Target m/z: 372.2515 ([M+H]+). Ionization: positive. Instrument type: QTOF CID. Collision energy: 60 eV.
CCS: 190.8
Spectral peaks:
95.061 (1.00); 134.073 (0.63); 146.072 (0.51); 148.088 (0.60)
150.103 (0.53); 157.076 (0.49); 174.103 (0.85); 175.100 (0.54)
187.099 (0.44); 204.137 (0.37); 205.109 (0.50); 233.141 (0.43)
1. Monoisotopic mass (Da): 371.2434
2. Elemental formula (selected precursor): C19H30N7O+
3. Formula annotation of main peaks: 175.100 C9H11N4+, 174.103 C10H12N3+, 148.088 C8H10N3+, 134.073 C7H8N3+, 95.061 C5H7N2+
4. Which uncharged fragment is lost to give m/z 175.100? C10H19N3O
5. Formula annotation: C19H29N7O
6. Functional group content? amide; tertiary amine; aniline nitrogen; pyrrolidine; pyrazole; pyrimidine
7. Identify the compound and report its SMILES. Cc1n[nH]cc1CN(C)C(=O)c1nc(C)c(C)c(N2CCC(N(C)C)C2)n1
